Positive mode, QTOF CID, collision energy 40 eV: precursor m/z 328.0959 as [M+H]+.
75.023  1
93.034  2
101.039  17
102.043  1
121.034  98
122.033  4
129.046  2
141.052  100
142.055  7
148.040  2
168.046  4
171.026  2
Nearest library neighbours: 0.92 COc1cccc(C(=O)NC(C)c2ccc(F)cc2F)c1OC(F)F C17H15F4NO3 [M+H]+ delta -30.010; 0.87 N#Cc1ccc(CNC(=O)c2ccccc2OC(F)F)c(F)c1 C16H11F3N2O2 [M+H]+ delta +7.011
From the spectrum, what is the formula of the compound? C16H13F4NO2
What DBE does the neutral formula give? 9
Functional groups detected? amide; benzene ring; aryl fluoride
Structure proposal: CC(NC(=O)c1ccccc1OC(F)F)c1ccc(F)cc1F
